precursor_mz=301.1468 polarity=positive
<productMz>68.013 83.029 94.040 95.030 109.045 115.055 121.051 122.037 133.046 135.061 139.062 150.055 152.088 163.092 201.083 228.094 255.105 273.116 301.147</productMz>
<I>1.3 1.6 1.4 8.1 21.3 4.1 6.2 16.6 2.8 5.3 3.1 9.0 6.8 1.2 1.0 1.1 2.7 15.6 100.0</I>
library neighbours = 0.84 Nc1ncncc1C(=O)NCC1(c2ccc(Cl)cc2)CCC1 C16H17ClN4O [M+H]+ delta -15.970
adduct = [M+H]+
formula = C16H17FN4O
diagnostic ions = 109.045 = fluorobenzyl
groups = amide; benzene ring; pyrimidine; aryl fluoride
smiles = Nc1ncncc1C(=O)NCC1(c2ccc(F)cc2)CCC1
instrument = Bruker timsTOF Pro 2
collision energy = 20/40/60 eV combined
ccs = 172.9
